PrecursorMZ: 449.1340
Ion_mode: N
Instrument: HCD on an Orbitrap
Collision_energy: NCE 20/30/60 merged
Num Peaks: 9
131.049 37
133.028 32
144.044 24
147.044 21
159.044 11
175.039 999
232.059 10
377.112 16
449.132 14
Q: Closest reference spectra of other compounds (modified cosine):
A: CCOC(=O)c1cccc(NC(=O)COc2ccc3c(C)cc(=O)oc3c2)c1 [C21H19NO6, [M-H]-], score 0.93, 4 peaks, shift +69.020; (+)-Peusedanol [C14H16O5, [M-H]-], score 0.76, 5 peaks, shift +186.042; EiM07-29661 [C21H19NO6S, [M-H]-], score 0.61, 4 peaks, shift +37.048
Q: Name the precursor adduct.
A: [M-H]-
Q: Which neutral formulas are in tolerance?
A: C25H20F6O (-1.2 ppm), C18H29ClFN4O2PS (-1.9 ppm), C24H22N2O7 (-3.2 ppm); 138 CHNOPSFCl formulas within 5 ppm
Q: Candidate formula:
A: C24H22N2O7
Q: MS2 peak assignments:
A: 175.039 C10H7O3-; 133.028 C8H5O2-; 131.049 C9H7O-
Q: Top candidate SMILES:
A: Cc1cc(=O)oc2cc(OC(C)C(=O)NC(Cc3c[nH]c4ccc(O)cc34)C(=O)O)ccc12
